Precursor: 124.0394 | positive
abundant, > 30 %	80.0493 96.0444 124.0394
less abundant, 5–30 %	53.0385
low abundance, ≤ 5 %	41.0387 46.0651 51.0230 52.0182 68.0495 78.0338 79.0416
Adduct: [M+H]+
Neutral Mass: 123.0320
Formula: C6H5NO2
Neutral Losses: CO (carbon monoxide) to 96.0444; CO2 (carbon dioxide) to 80.0493; CH2O2 (formic acid (or H2O + CO)) to 78.0338
Np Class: Alkaloids / Nicotinic acid alkaloids
Smiles: O=C(O)c1cccnc1
Name: nicotinic acid
Reported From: Homo sapiens, Angelica sinensis, Pisum sativum, Euphorbia lancifolia and others
Instrument: Orbitrap ID-X, MSn scans merged into one pseudo-MS2
Collision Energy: stepped or merged NCE 20/40/60
